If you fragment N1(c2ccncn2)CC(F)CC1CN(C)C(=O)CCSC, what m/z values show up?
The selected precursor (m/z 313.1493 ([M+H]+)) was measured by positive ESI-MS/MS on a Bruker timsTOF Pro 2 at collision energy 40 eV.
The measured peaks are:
75.027 : 15 C3H7S+, 82.066 : 10 C5H8N+, 94.066 : 5, 96.081 : 52 C6H10N+, 108.056 : 5, 132.058 : 5, 133.077 : 8, 134.072 : 5, 160.088 : 100, 180.094 : 88 C9H11FN3+, 191.130 : 7 C10H15N4+, 211.136 : 7 C10H16FN4+
